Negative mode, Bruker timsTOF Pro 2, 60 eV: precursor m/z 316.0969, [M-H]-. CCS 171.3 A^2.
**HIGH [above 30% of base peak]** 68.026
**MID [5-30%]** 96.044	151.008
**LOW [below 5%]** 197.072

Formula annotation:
C15H16ClN5O
Structure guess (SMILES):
N#Cc1ccc(N2CCCC(O)(Cn3ccnn3)C2)cc1Cl
